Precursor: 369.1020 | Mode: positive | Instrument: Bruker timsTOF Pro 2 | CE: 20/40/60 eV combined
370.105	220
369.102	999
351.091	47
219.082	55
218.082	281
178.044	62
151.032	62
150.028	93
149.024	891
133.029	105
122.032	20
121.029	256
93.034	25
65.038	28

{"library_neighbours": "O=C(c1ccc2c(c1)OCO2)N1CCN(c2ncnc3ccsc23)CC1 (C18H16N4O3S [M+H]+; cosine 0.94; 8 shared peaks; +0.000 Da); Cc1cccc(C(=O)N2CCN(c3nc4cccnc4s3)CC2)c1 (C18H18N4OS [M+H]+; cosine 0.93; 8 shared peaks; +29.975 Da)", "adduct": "[M+H]+", "neutral_mass": "368.0943", "formula": "C18H16N4O3S", "smiles": "O=C(O)c1cccc(C(=O)N2CCN(c3ncnc4sccc34)CC2)c1"}
